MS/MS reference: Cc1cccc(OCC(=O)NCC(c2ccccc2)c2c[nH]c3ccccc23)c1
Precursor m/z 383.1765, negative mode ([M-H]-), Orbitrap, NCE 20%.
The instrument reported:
**Abundant (above 30% of base peak)** 164.0704 383.1742
**Less abundant (5-30%)** 106.0654 220.0752
**Low abundance (below 5%)** 107.0494 136.0393 205.0880 218.0960
